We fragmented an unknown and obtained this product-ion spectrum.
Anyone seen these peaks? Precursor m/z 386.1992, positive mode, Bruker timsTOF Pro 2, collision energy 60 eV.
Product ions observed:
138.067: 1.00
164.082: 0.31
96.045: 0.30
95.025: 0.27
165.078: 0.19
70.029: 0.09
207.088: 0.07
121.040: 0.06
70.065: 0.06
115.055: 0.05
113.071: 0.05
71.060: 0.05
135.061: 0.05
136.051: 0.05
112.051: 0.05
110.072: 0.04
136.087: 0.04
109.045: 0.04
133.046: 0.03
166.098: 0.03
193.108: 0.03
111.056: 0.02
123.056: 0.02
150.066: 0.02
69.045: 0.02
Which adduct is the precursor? [M+H]+
Which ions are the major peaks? 207.088 C9H11N4O2+; 121.040 C6H5N2O+; 96.045 C5H6NO+; 95.025 C4H3N2O+; 70.029 C3H4NO+
Molecular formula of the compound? C20H24FN5O2
Inferred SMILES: CCOc1ccnc(N2CCN(C(=O)NC3CC3c3ccc(F)cc3)CC2)n1
